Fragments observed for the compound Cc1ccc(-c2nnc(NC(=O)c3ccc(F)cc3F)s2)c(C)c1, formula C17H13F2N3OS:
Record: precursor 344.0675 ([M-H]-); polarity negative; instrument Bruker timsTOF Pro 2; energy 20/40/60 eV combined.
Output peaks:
93.0139; 29 (C6H2F-) / 113.0210; 37 (C6H3F2-) / 133.0209; 22 / 134.0290; 7 / 161.0154; 10 / 181.0219; 100 / 193.9954; 47 / 290.0743; 4 / 291.0806; 14 / 297.0503; 32 (C16H10FN2OS-) / 324.0615; 39 (C17H11FN3OS-) / 344.0674; 50 (C17H12F2N3OS-)
Ion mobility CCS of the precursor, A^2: 182.8
